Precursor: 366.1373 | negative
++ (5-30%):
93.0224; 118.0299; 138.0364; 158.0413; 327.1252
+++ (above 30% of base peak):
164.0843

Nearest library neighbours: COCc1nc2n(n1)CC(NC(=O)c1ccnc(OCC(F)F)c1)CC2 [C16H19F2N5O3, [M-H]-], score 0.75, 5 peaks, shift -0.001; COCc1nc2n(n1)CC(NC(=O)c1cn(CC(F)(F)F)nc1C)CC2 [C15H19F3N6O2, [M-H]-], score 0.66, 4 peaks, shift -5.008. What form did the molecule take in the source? [M-H]-. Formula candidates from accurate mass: C13H23ClF5N3O (-1.1 ppm), C16H19F2N5O3 (-2.8 ppm), C22H17N5O (+3.4 ppm); 73 CHNOPSFCl formulas within 10 ppm. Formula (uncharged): C16H19F2N5O3. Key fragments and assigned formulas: 138.0364 C7H5FNO-, 118.0299 C7H4NO-. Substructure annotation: amide, methoxy, pyridine. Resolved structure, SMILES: COCc1nc2n(n1)CC(NC(=O)c1ccc(OCC(F)F)nc1)CC2. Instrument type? Bruker timsTOF Pro 2. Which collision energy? 40 eV. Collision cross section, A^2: 205.9.
